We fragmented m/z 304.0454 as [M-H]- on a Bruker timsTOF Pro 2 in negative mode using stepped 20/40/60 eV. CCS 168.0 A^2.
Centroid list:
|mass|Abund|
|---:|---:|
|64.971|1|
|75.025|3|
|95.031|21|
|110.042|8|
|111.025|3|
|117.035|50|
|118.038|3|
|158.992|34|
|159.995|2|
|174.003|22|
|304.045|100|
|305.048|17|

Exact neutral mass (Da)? 305.0522. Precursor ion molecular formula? C15H11FNO3S-. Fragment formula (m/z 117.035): C8H5O-. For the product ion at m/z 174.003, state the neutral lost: C9H6O. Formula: C15H12FNO3S. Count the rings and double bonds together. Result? 10. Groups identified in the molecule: sulfonamide; benzene ring; furan; aryl fluoride. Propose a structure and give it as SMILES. O=S(=O)(NCc1cc2ccccc2o1)c1cccc(F)c1.
